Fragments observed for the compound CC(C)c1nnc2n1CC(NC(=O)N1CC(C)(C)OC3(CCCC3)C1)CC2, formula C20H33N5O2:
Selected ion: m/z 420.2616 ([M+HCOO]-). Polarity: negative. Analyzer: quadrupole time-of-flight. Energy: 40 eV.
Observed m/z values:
m/z;intensity
83.0503;0.222
84.0818;0.028
110.0978;0.082
148.0896;0.023
162.1045;0.117
205.1096;0.695
374.2547;1.000
Ion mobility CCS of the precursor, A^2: 209.8
